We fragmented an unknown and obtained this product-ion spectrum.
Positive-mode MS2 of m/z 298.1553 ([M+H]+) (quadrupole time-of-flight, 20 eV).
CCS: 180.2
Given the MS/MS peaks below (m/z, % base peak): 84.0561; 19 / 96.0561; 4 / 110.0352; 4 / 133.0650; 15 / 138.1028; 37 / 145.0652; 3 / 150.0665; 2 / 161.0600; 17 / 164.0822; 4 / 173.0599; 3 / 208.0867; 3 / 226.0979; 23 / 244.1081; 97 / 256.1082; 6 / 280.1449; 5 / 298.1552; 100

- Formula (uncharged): C17H19N3O2
- Inferred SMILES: O=C(Nc1ccnn1C1CCC1)C1CC1c1cccc(O)c1
